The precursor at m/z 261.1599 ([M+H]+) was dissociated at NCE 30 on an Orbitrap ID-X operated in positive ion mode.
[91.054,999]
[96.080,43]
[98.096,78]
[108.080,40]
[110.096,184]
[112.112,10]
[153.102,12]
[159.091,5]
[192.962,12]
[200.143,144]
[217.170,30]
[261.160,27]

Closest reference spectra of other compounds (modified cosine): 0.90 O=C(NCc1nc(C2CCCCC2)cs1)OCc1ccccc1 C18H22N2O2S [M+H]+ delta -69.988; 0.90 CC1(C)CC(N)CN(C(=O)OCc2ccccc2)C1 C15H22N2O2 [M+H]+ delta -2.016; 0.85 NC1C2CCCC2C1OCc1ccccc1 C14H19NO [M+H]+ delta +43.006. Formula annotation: C15H20N2O2. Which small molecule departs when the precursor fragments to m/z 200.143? CH3NO2. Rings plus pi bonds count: 7. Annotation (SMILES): CC1CN(C(=O)OCc2ccccc2)C12CCNC2.
